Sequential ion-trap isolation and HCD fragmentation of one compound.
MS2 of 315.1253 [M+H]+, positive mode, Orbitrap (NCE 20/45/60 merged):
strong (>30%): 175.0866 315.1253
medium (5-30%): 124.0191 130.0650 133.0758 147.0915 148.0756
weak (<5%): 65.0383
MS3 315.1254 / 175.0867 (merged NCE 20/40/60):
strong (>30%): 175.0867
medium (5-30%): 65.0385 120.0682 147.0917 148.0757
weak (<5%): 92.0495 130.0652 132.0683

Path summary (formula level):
C16H16FN4O2+, minus C6H5FN2O gives C10H11N2O+
Question: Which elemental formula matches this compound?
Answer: C16H15FN4O2
Question: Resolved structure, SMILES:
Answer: c1(N2CCCC2=O)cncc(CNC(=O)c2cncc(F)c2)c1
